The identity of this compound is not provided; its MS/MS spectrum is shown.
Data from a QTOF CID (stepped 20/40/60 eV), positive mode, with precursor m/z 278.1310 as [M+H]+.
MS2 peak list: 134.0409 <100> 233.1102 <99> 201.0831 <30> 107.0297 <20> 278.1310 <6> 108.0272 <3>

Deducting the [M+H]+ adduct from the precursor gives 278.1310 - 1.0073 = 277.1237 Da.
Accurate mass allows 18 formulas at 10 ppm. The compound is C14H16FN3O2 (+3.9 ppm, 8 rings plus double bonds).
Proposed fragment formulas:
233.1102 C13H14FN2O+, loss of formamide (or NH3 + CO) (CH3NO)
201.0831 C12H10FN2+, loss of C2H7NO2
134.0409 C8H5FN+, loss of C6H12N2O2
107.0297 C7H4F+, loss of C7H13N3O2
Which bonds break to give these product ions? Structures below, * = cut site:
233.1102 *C1CC(OC)CN1Cc1ccc(C#N)cc1F
201.0831 *C1CC(*)N(Cc2ccc(C#N)cc2F)C1
134.0409 *Cc1ccc(C#N)cc1F
107.0297 *Cc1ccc(*)cc1F
Hence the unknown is COC1CC(C(N)=O)N(Cc2ccc(C#N)cc2F)C1, corresponding to C14H16FN3O2.
